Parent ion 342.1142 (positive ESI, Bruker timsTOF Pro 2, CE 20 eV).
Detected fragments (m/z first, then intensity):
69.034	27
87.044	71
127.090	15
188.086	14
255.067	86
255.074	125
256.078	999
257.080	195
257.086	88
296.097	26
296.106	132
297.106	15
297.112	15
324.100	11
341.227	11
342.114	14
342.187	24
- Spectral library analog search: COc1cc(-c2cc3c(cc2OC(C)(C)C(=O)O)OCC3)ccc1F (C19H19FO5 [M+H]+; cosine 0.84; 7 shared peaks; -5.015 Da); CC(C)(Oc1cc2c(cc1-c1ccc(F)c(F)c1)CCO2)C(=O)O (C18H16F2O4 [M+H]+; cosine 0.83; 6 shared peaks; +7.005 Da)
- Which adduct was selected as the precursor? [M+H]+
- Formula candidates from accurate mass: C19H16FNO4 (+1.7 ppm), C11H17F6NO4 (+2.2 ppm), C10H21FN5O3PS (-5.1 ppm), C12H21F2N3O2S2 (+7.6 ppm); 72 CHNOPSFCl formulas within 10 ppm
- Determine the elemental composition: C19H16FNO4
- What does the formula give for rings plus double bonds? 12
- Structure, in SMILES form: CC(C)(Oc1cc2c(cc1-c1cc(F)cc(C#N)c1)CCO2)C(=O)O
